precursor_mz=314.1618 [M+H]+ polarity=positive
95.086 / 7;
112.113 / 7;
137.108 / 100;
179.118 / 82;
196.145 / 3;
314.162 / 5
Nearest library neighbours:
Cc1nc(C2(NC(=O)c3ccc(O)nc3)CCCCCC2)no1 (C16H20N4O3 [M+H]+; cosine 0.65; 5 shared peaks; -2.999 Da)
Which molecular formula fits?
C16H19N5O2
Determine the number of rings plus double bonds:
10
Structure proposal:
Cc1nc(C2(NC(=O)c3cc(C#N)c[nH]3)CCCCCC2)no1
Compound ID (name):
4-cyano-N-[1-(5-methyl-1,2,4-oxadiazol-3-yl)cycloheptyl]-1H-pyrrole-2-carboxamide
MS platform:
Bruker timsTOF Pro 2
Energy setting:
20 eV
CCS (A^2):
179.0
